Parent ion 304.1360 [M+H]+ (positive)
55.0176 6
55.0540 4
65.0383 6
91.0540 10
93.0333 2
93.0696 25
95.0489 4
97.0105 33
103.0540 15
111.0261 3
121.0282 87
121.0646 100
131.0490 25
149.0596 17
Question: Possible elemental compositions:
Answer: C12H22ClN5S (+0.9 ppm), C17H21NO2S (-1.9 ppm), C11H20F3NO5 (-2.1 ppm), C8H23FN5O2PS (-2.3 ppm); 16 CHNOPSFCl formulas within 5 ppm
Question: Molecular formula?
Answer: C17H21NO2S
Question: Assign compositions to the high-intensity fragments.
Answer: 149.0596 C9H9O2+, 131.0490 C9H7O+, 121.0646 C8H9O+, 121.0282 C7H5O2+, 103.0540 C8H7+, 93.0696 C7H9+, 91.0540 C7H7+, 65.0383 C5H5+
Question: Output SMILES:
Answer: CCOc1ccccc1C(=O)NCC(C)(C)c1ccsc1
Question: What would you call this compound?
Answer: 2-ethoxy-N-[2-methyl-2-(thiophen-3-yl)propyl]benzamide
Question: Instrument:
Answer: Orbitrap ID-X
Question: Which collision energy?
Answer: NCE 60
